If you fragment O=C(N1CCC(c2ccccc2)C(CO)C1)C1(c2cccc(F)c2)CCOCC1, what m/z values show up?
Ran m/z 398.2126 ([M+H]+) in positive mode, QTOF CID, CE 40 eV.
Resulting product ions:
**STRONG [above 30% of base peak]** 109.0459 [C7H6F+]	135.0616 [C9H8F+]	149.0769 [C10H10F+]	161.0772 [C11H10F+]	179.0877 [C11H12FO+]
**MEDIUM [5-30%]** 83.0507 [C5H7O+]	121.0459 [C8H6F+]	123.0614 [C8H8F+]	146.0538 [C10H7F+]	151.0567 [C9H8FO+]	151.0931 [C10H12F+]	174.1287	192.1393
**WEAK [below 5%]** 123.0249	133.0456 [C9H6F+]
